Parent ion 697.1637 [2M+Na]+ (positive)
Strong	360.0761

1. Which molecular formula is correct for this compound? C18H12FN3O3
2. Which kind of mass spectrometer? Bruker timsTOF Pro 2
3. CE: 20 eV
4. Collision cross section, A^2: 273.9
